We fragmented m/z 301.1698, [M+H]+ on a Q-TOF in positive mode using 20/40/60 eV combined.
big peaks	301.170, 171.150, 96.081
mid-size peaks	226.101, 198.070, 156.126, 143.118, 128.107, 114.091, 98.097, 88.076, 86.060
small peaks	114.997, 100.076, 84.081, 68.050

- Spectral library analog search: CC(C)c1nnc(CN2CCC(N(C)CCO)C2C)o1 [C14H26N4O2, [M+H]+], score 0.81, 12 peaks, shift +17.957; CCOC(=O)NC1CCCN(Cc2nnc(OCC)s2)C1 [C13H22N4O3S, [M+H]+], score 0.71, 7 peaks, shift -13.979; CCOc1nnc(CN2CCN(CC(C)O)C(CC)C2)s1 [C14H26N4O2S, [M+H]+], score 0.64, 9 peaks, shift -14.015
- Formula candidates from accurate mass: C13H24N4O2S (+1.8 ppm), C18H21FN2O (-4.2 ppm), C15H22F2N2O2 (-8.0 ppm), C16H26FO2P (-9.7 ppm); 21 CHNOPSFCl formulas within 10 ppm
- Provide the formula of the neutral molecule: C13H24N4O2S
- Peak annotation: 226.101 C10H16N3OS+; 198.070 C8H12N3OS+; 171.150 C9H19N2O+; 156.126 C8H16N2O+; 128.107 C7H14NO+; 114.091 C6H12NO+; 96.081 C6H10N+; 86.060 C4H8NO+
- rdbe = 4
- Annotated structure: CCOc1nnc(CN2CCC(N(C)CCO)C2C)s1
